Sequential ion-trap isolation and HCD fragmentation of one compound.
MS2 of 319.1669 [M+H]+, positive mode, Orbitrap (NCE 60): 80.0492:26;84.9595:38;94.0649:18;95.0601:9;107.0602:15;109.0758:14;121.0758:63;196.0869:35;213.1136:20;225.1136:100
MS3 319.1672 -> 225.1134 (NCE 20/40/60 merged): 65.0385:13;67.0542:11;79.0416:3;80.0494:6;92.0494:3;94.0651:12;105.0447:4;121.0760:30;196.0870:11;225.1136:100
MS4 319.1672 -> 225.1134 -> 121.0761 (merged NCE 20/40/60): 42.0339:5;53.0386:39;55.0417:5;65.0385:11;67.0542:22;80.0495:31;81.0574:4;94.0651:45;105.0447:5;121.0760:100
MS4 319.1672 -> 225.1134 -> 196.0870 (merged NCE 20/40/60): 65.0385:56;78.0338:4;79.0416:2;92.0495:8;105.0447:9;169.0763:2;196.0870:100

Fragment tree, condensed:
C18H19N6+ -(C5H6N2)-> C13H13N4+ -(C6H4N2)-> C7H9N2+
C18H19N6+ -(C5H6N2)-> C13H13N4+ -(CH3N)-> C12H10N3+
Q: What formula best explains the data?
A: C18H18N6
Q: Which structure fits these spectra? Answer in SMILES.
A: n1cccc(-c2nc3c(c(N4CCc5cn[nH]c5C4)n2)CCC3)c1
